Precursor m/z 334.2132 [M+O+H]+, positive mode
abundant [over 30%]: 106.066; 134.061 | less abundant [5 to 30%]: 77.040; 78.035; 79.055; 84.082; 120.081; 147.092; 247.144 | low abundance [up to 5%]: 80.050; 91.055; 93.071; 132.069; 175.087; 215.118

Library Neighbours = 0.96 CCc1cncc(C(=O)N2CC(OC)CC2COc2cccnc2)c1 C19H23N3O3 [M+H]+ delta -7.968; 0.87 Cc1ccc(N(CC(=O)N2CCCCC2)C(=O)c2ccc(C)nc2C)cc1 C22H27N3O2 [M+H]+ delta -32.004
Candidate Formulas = C18H27N3O2 (+2.1 ppm), C13H27F4N3O (+6.3 ppm), C16H26F3N3 (+9.9 ppm); 12 CHNOPSFCl formulas within 10 ppm
Formula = C18H27N3O2
Groups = amide; methoxy; tertiary amine; pyridine; pyrrolidine
Smiles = CCc1cncc(C(=O)N2CC(OC)CC2CN2CCCC2)c1
Name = 3-ethyl-5-[(2S,4S)-4-methoxy-2-[(pyrrolidin-1-yl)methyl]pyrrolidine-1-carbonyl]pyridine
Instrument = Bruker timsTOF Pro 2
Collision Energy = 60 eV
Ccs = 184.3
